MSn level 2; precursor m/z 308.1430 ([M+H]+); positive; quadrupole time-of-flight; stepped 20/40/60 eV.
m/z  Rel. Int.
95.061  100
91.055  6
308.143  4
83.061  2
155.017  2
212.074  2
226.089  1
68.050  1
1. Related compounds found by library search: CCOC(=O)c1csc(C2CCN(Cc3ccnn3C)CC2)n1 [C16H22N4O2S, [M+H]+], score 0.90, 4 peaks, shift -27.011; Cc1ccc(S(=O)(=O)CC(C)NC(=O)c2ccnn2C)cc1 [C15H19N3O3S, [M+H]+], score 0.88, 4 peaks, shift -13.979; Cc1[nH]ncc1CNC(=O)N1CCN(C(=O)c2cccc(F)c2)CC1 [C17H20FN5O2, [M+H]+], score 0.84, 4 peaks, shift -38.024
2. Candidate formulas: C15H21N3O2S (+0.9 ppm), C14H23ClFNO3 (+2.2 ppm), C10H21F4N3OS (+5.1 ppm); 31 CHNOPSFCl formulas within 10 ppm
3. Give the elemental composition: C15H21N3O2S
4. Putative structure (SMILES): Cc1ccc(S(=O)(=O)CC(C)NCc2ccnn2C)cc1
